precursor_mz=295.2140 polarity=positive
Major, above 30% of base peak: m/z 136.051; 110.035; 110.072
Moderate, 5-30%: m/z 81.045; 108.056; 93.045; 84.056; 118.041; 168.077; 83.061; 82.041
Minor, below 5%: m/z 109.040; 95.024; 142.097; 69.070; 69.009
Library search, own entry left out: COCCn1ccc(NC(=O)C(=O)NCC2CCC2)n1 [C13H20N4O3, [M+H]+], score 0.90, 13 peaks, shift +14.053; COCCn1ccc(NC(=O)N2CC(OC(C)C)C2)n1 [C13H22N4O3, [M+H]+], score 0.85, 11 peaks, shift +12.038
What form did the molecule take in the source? [M+H]+
exact_mass_neutral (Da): 294.2056
Which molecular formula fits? C15H26N4O2
Can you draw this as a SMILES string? COCCn1ccc(NC(=O)NC2CCC(C)(C)CC2)n1
Instrument: Bruker timsTOF Pro 2
Collision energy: 60 eV
